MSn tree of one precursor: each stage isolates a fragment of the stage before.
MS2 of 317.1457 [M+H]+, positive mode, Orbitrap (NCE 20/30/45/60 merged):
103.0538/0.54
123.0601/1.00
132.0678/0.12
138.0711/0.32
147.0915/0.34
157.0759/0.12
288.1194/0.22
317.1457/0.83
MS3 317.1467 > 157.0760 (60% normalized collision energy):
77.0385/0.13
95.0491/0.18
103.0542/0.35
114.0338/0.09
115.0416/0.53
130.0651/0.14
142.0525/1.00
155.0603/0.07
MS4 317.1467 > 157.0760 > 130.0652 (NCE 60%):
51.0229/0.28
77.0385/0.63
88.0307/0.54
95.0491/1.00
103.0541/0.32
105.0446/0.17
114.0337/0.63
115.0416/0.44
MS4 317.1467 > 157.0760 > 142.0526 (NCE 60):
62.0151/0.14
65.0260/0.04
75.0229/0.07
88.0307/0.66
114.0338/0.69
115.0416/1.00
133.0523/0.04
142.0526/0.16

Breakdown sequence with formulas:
C18H19F2N2O+ -(C8H10F2O)-> C10H9N2+ -(CHN)-> C9H8N+
C18H19F2N2O+ -(C8H10F2O)-> C10H9N2+ -(CH3)-> C9H6N2+
Formula: C18H18F2N2O
Smiles: CC(C(=O)Nc1ccc2c(c1F)CCNC2)c1ccccc1F
